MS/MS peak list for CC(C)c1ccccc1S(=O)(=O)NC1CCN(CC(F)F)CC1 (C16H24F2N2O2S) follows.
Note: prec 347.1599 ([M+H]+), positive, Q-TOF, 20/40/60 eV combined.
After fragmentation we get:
over 30%: 148.0943 [C7H12F2N+]; 347.1604 [C16H25F2N2O2S+]. 5 to 30%: 120.0624 [C5H8F2N+]. up to 5%: 92.0311 [C3H4F2N+]; 94.0468 [C3H6F2N+].
CCS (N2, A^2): 176.2
